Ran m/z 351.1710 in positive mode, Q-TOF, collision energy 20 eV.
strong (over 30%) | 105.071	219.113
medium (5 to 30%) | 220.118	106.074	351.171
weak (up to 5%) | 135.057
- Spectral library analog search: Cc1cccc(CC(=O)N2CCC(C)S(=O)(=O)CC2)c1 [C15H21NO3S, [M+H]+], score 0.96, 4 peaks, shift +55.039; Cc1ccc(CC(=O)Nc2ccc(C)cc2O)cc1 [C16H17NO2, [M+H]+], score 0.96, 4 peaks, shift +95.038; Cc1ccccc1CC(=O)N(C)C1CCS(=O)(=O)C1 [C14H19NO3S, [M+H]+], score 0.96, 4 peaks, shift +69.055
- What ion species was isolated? [M+H]+
- Monoisotopic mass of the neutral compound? 350.1630
- Formula: C21H22N2O3
- Which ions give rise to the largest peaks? 219.113 C12H15N2O2+; 135.057 C7H7N2O+; 105.071 C8H9+
- RDB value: 12
- Any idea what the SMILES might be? CC(c1ccccc1)c1nc(-c2ccc(OC3CCOCC3)cc2)no1
